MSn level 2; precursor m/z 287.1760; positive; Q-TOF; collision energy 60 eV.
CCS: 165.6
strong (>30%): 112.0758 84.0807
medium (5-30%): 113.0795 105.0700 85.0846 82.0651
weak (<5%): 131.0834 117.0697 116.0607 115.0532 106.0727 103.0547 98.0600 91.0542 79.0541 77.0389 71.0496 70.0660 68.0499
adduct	[M+H]+
formula	C17H22N2O2
smiles	CN1C(=O)CCCC1C(=O)N1CCCc2ccccc2C1
